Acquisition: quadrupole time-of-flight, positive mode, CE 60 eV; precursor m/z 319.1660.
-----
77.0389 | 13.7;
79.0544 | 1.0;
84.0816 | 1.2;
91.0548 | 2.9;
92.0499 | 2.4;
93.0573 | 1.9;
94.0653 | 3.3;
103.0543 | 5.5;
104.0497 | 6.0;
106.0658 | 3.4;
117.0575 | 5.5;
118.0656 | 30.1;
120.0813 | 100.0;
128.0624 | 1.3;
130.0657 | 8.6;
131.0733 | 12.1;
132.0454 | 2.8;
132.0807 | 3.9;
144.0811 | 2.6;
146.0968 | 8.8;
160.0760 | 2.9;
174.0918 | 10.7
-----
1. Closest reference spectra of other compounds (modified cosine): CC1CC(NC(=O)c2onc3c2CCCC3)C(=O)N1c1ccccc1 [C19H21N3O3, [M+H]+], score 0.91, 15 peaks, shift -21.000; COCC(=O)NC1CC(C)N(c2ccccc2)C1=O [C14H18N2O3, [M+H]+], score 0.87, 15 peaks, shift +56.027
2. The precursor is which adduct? [M+H]+
3. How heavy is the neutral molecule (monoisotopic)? 318.1580
4. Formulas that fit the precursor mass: C14H23FN2O5 (-1.2 ppm), C17H22N2O4 (+2.4 ppm), C14H26ClF3O2 (+4.3 ppm); 33 CHNOPSFCl formulas within 10 ppm
5. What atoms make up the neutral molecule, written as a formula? C17H22N2O4
6. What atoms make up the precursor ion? C17H23N2O4+
7. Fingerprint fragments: 77.0389 = phenyl
8. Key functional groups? ester; amide; lactam; benzene ring
9. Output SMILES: CC(=O)OC(C)(C)C(=O)NC1CC(C)N(c2ccccc2)C1=O
